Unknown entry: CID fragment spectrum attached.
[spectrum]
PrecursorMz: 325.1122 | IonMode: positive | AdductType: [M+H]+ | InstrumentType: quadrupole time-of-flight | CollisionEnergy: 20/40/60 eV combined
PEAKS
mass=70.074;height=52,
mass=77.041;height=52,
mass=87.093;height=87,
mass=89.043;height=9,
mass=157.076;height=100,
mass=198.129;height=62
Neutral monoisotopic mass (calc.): 324.1045. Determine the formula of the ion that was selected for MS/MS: C17H17N4OS+. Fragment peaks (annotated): 157.076 C10H9N2+. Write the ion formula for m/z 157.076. C10H9N2+. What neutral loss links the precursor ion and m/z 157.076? C7H8N2OS. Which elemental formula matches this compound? C17H16N4OS. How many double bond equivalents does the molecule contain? 12. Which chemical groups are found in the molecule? amide, benzene ring, pyrazole, thiazole. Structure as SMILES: O=C(NCc1ccc(-c2ccn[nH]2)cc1)c1cnc(C2CC2)s1.
